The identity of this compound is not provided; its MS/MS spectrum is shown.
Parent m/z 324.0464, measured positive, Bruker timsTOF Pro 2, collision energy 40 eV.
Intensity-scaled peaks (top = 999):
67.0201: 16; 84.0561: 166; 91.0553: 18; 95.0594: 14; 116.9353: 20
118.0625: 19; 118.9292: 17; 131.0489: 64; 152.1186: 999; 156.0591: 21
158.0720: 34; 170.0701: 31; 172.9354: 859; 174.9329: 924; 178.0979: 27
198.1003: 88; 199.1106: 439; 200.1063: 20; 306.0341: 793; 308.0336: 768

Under [M+H]+, neutral M equals 324.0464 - 1.0073 = 323.0391 Da.
Elemental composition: C12H14BrN5O, +2.9 ppm, RDBE 8.
Here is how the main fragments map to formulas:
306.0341 C12H13BrN5+, loss of water (H2O)
172.9354 C4H2BrN2O+, loss of C8H13N3
158.0720 C9H8N3+, loss of C3H7BrN2O
152.1186 C8H14N3+, loss of C4HBrN2O
84.0561 C3H6N3+, loss of C9H9BrN2O
Fragment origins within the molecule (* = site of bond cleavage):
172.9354 *C(=O)c1[nH]ncc1Br
152.1186 *Nc1cc(C2CCCC2)[nH]n1
84.0561 *Nc1cc(*)[nH]n1
Everything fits O=C(Nc1cc(C2CCCC2)[nH]n1)c1[nH]ncc1Br, a C12H14BrN5O molecule.
